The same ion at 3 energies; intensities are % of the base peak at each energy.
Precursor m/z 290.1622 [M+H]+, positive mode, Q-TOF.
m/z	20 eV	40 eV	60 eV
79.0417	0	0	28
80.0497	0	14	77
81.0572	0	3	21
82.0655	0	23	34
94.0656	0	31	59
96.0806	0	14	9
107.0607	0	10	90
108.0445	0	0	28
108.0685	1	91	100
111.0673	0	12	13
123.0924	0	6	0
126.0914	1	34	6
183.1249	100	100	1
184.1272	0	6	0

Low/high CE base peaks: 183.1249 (C8H15N4O+) / 108.0685 (C6H8N2+).
What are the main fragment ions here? 183.1249 C8H15N4O+, 108.0685 C6H8N2+, 108.0445 C6H6NO+, 107.0607 C6H7N2+, 94.0656 C6H8N+, 82.0655 C5H8N+, 81.0572 C5H7N+, 80.0497 C5H6N+. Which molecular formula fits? C14H19N5O2. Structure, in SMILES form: COC1CN(C(=O)c2[nH]ccc2C)CC1c1cn(C)nn1.
